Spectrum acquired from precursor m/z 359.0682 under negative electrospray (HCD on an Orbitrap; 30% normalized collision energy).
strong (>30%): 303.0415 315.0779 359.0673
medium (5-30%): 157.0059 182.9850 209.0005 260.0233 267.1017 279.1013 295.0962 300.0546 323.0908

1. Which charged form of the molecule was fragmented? [M-H]-
2. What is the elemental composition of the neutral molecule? C19H17ClO5
3. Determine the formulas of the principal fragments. 315.0779 C18H16ClO3-, 303.0415 C16H12ClO4-, 300.0546 C17H13ClO3-
4. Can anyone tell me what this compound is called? 2-Chlorounguinol
5. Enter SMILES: CC=C(C)c1cc(O)c(C)c2c1Oc1cc(O)c(Cl)c(C)c1C(=O)O2
6. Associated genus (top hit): Aspergillus
